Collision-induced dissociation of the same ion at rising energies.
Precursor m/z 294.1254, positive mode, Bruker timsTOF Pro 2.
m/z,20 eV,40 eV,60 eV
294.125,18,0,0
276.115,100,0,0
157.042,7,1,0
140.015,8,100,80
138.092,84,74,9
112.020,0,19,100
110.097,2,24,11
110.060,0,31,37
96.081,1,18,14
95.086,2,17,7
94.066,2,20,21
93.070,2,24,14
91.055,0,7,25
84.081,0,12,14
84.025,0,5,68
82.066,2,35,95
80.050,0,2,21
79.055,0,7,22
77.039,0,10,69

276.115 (C14H15FN3O2+) is most intense at low collision energy but is overtaken by 112.020 (C5H3FNO+) at high collision energy.
ADDUCT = [M+H]+
FORMULA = C14H16FN3O3
SMILES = O=C1CCC(NC(=O)c2cc(F)cnc2O)C2(CCC2)N1
NAME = 5-fluoro-2-hydroxy-N-{6-oxo-5-azaspiro[3.5]nonan-9-yl}pyridine-3-carboxamide
